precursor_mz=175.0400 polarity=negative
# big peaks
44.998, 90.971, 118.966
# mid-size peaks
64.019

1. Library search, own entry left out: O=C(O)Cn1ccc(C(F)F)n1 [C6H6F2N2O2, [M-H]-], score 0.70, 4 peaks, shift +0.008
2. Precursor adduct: [M-H]-
3. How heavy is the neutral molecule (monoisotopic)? 176.0473
4. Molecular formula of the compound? C10H8O3
5. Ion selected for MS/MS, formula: C10H7O3-
6. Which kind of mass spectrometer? Orbitrap ID-X
7. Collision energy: NCE 60%
